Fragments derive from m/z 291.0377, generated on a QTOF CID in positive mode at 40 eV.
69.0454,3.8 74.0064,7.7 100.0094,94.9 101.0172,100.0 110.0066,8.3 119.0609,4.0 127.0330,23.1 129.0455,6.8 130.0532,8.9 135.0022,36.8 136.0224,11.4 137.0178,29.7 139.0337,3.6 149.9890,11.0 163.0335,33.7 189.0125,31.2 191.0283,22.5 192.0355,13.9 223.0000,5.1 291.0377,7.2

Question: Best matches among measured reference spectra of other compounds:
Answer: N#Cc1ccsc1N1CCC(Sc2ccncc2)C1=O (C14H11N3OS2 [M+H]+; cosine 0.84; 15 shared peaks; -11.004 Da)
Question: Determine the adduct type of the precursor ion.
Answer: [M+H]+
Question: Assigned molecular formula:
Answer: C12H10N4OS2
Question: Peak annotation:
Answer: 191.0283 C9H7N2OS+, 189.0125 C9H5N2OS+, 163.0335 C8H7N2S+, 137.0178 C6H5N2S+, 135.0022 C6H3N2S+, 127.0330 C5H7N2S+, 101.0172 C3H5N2S+, 100.0094 C3H4N2S+
Question: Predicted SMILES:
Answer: N#Cc1ccsc1N1CCC(Sc2ncc[nH]2)C1=O
